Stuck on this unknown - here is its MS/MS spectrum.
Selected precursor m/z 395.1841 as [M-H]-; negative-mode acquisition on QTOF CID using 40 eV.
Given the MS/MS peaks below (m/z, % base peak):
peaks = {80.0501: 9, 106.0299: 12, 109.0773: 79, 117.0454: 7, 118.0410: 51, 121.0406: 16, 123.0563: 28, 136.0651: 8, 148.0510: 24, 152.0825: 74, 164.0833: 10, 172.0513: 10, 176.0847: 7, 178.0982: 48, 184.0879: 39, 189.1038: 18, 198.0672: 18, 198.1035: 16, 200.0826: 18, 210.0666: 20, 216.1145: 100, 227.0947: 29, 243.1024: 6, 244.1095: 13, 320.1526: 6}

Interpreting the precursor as [M-H]- gives M = 395.1841 + 1.0073, i.e. 396.1914 Da.
Got 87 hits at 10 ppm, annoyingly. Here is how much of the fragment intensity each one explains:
C20H24N6O3 +1.0 ppm, 99%
C17H25FN6O4 -1.9 ppm, 97%
C14H25N10O2P +3.6 ppm, 99%
Result: C20H24N6O3 (+1.0 ppm, RDBE 12). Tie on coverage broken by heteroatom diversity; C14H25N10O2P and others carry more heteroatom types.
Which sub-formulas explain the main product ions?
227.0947 C12H11N4O-, loss of C8H12N2O2
216.1145 C12H14N3O-, loss of C8H9N3O2
184.0879 C11H10N3-, loss of C9H13N3O3
178.0982 C9H12N3O-, loss of C11H11N3O2
152.0825 C7H10N3O-, loss of C13H13N3O2
148.0510 C7H6N3O-, loss of C13H17N3O2
123.0563 C6H7N2O-, loss of C14H16N4O2
118.0410 C6H4N3-, loss of C14H19N3O3
109.0773 C6H9N2-, loss of C14H14N4O3
Rough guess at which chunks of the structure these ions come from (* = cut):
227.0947 *N1CCC(*)(c2nc(-c3ccccn3)no2)CC1
216.1145 *C1(*)CCN(C(=O)c2cc(C(C)C)[nH]n2)CC1
152.0825 *N(*)C(=O)c1cc(C(C)C)[nH]n1
148.0510 *c1nc(-c2ccccn2)no1
Note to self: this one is COC1(c2nc(-c3ccccn3)no2)CCN(C(=O)c2cc(C(C)C)[nH]n2)CC1, C20H24N6O3.
